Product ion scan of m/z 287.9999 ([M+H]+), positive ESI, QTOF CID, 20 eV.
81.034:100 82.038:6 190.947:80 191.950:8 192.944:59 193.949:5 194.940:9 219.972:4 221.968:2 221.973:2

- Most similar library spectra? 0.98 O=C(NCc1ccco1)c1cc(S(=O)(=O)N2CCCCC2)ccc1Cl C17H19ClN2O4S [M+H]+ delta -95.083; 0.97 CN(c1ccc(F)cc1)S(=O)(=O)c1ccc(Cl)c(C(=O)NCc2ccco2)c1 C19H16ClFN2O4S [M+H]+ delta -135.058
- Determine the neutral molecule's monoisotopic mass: 286.9916
- Determine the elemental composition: C12H8Cl2FNO2
- Calculated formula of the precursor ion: C12H9Cl2FNO2+
- Propose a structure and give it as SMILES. O=C(NCc1ccco1)c1cc(F)c(Cl)cc1Cl
